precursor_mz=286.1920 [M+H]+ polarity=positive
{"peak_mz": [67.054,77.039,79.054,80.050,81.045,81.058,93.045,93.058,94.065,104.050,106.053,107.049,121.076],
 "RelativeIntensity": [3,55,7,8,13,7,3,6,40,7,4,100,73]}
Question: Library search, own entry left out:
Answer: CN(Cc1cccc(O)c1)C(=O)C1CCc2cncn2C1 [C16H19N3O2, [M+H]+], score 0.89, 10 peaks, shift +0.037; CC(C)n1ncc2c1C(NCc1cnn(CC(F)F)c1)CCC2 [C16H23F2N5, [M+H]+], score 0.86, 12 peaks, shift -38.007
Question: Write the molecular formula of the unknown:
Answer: C17H23N3O
Question: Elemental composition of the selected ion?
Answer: C17H24N3O+
Question: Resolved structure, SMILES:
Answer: CC(C)n1ncc2c1C(NCc1ccc(O)cc1)CCC2
Question: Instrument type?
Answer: Bruker timsTOF Pro 2
Question: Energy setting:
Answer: 60 eV
Question: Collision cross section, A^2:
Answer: 167.1
